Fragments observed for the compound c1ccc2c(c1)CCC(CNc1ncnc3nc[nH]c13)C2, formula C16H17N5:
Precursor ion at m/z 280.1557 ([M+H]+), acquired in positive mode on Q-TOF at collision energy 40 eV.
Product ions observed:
mz,intensity,formula
91.054,33,C7H7+
105.070,26,C8H9+
117.070,82,C9H9+
119.036,16,C5H3N4+
130.078,27,C10H10+
136.062,100,C5H6N5+
145.102,70,C11H13+
280.155,20,C16H18N5+
Ion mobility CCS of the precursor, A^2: 161.3
